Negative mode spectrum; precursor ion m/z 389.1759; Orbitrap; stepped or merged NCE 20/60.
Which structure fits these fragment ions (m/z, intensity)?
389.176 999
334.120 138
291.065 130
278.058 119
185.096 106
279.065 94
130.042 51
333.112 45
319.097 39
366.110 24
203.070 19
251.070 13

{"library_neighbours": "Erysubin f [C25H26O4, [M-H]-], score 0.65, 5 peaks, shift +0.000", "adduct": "[M-H]-", "candidate_formulas": "C25H26O4 (+0.2 ppm), C17H27F5O4 (+0.6 ppm), C15H24F2N6O4 (+1.2 ppm), C18H32ClN2O3P (-1.9 ppm); 50 CHNOPSFCl formulas within 5 ppm", "formula": "C25H26O4", "fragments": "334.120 C21H18O4-, 279.065 C17H11O4-, 278.058 C17H10O4-, 185.096 C13H13O-, 130.042 C9H6O-", "class": "Phenylpropanoids and polyketides > Flavonoids", "np_class": "Shikimates and Phenylpropanoids / Flavonoids / Flavones", "smiles": "CC(C)=CCc1cc(-c2cc(=O)c3cc(CC=C(C)C)c(O)cc3o2)ccc1O", "name": "Licoflavone B", "main_genus": "Glycyrrhiza"}
